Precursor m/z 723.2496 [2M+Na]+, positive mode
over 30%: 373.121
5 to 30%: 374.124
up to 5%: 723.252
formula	C17H22N2O4S
instrument	Bruker timsTOF Pro 2
collision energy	20 eV
ccs	269.6
